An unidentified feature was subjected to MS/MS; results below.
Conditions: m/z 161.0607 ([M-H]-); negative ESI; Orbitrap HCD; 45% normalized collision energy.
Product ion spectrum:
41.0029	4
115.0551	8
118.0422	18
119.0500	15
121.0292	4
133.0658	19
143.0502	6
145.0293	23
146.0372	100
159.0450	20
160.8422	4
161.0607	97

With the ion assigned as [M-H]-, the free molecule has mass 161.0607 + 1.0073 = 162.0680.
2 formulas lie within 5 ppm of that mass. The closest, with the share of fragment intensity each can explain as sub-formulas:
C10H10O2 -0.6 ppm, 100%
C5H11ClN4 +4.6 ppm, 0%
Fragment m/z 133.0658 (C9H9O-) is derivable from C10H10O2 only; C5H11ClN4 lacks the atoms for it.
Assigned: C10H10O2; ppm error -0.6; rings + double bonds 6.
Main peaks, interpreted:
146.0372 C9H6O2-, loss of CH3
145.0293 C9H5O2-, loss of CH4
133.0658 C9H9O-, loss of carbon monoxide (CO)
119.0500 C8H7O-, loss of C2H2O
118.0422 C8H6O-, loss of C2H3O
Cleavage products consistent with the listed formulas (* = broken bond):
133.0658 *CCCc1c(*)cccc1O
119.0500 *CCc1c(*)cccc1O
118.0422 *CCc1c(*)cccc1O
Result: 5-Hydroxy-1-tetralone | C10H10O2 | O=C1CCCc2c(O)cccc21
Assign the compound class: Tetralins
